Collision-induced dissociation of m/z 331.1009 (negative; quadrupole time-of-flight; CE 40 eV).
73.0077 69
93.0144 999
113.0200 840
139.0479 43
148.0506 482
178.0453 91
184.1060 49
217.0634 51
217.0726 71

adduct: [M-H]-
neutral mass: 332.1085
candidate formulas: C16H14F2N4O2 (-0.9 ppm), C11H17FN6O3S (+4.5 ppm), C14H13F5N4 (+6.4 ppm); 76 CHNOPSFCl formulas within 10 ppm
formula: C16H14F2N4O2
name: 2,5-difluoro-N-[6-(3-oxopiperazin-1-yl)pyridin-3-yl]benzamide
smiles: O=C1CN(c2ccc(NC(=O)c3cc(F)ccc3F)cn2)CCN1
